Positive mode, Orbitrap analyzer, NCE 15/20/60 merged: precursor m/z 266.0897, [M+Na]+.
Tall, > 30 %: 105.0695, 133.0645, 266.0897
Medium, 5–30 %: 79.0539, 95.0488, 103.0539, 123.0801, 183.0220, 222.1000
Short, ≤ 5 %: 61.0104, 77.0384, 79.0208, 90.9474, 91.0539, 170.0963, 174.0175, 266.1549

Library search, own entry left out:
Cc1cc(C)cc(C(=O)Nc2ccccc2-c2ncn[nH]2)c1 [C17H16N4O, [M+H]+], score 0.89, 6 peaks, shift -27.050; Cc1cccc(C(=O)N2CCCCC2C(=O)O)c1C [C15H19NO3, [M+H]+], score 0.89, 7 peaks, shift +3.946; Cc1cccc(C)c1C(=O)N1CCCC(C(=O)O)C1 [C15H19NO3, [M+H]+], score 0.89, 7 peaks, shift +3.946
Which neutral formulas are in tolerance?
C13H13N3O2 (-1.2 ppm), C5H15ClFN7O (-2.4 ppm), C8H13F4N3O (+4.1 ppm); 5 CHNOPSFCl formulas within 5 ppm
What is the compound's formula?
C13H13N3O2
Annotate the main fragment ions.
222.1000 C12H13N3Na+; 79.0539 C6H7+
Can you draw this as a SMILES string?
Cc1ccc(-n2nnc(C(=O)O)c2C2CC2)cc1
